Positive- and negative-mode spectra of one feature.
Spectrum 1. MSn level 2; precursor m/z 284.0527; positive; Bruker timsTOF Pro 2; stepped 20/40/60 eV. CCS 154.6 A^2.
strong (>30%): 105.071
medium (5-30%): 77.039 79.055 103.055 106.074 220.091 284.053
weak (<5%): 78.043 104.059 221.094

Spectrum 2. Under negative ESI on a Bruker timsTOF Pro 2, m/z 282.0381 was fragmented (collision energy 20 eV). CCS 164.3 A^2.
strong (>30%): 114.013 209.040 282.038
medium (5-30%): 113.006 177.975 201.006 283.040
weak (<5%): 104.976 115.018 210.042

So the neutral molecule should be 283.0454 from 284.0527 as [M+H]+, 283.0454 from 282.0381 as [M-H]-.
Q: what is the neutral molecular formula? C11H13N3O2S2
Q: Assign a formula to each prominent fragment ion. from the [M-H]- precursor, 177.975 C3H4N3O2S2-, 114.013 C3H4N3S-
Canonical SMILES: c1ccccc1CCS(=O)(=O)Nc1nnc(C)s1
